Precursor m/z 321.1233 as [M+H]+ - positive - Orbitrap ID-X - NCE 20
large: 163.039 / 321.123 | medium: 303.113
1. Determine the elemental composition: C19H16N2O3
2. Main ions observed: 303.113 C19H15N2O2+, 163.039 C9H7O3+
3. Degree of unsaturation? 13
4. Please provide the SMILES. Cc1ccc2cccc(NC(=O)c3ccc4c(c3)OCCO4)c2n1
